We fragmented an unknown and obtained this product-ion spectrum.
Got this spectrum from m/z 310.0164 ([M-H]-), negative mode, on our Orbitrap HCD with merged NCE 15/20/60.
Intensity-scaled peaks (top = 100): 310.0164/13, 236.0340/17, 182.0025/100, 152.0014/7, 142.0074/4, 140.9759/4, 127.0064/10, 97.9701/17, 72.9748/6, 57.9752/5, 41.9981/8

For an [M-H]- ion, the uncharged species has mass 310.0164 + 1.0073 = 311.0237 Da.
37 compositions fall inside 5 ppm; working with C11H10ClN5O2S (-2.2 ppm; RDBE 9).
Key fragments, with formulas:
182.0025 C6H4N3O2S-, loss of C5H5ClN2
142.0074 C4H4N3OS-, loss of C7H5ClN2O
127.0064 C5H4ClN2-, loss of C6H5N3O2S
72.9748 C2HOS-, loss of C9H8ClN5O
57.9752 CNS-, loss of C10H9ClN4O2
41.9981 CNO-, loss of C10H9ClN4OS; cyanate
Solution: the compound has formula C11H10ClN5O2S and SMILES c1(C)n[nH]c(SCC(=O)Nc2ccc(Cl)cn2)nc1=O.
